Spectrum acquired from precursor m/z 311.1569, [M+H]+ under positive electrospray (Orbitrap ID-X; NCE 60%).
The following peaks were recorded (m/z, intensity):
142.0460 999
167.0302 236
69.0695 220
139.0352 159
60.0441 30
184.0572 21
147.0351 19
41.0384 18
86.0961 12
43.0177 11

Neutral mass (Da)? 310.1493
Elemental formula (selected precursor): C16H21F2N2O2+
Annotated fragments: 167.0302 C9H5F2O+; 142.0460 C7H6F2N+; 139.0352 C8H5F2+; 69.0695 C5H9+; 60.0441 C2H6NO+
Deduce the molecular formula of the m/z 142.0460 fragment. C7H6F2N+
What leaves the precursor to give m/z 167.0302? C7H16N2O
Formula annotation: C16H20F2N2O2
Double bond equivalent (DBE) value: 7
Groups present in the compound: amide, benzene ring, aryl fluoride
Which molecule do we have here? N-cyclopentyl-3-(2,6-difluorophenyl)-3-acetamidopropanamide
Compound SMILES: CC(=O)NC(CC(=O)NC1CCCC1)c1c(F)cccc1F
